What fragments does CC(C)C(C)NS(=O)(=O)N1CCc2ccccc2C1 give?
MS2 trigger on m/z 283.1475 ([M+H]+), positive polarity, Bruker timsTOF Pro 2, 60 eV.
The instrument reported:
77.0396;14 [C6H5+]  79.0551;8 [C6H7+]  89.0393;4 [C7H5+]  90.0467;6 [C7H6+]  91.0550;14 [C7H7+]  103.0549;17 [C8H7+]  104.0626;10 [C8H8+]  105.0707;46 [C8H9+]  115.0551;24 [C9H7+]  117.0594;67  119.0737;9 [C8H9N+]  130.0659;14 [C9H8N+]  132.0816;100 [C9H10N+]  134.0971;5 [C9H12N+]
Ion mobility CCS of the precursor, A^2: 162.6
